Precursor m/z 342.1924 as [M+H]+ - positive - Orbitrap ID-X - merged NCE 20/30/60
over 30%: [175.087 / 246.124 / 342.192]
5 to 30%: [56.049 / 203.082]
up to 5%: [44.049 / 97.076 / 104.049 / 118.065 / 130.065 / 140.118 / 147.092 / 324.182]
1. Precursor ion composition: C18H24N5O2+
2. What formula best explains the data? C18H23N5O2
3. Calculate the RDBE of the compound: 10
4. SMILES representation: Cc1cc(C)n(CCNC(=O)CN2CCN(c3ccccc3)C2=O)n1
